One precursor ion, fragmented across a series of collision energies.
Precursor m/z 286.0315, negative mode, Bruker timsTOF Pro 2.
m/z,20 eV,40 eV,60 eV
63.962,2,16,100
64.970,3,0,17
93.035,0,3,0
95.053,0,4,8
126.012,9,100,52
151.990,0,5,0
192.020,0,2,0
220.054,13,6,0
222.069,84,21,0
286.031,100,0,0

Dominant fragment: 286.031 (C12H13ClNO3S-) at low energy, 63.962 (O2S-) at high energy.
Adduct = [M-H]-
Formula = C12H14ClNO3S
Smiles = O=S1(=O)CCC(CC(=O)Nc2cccc(Cl)c2)C1
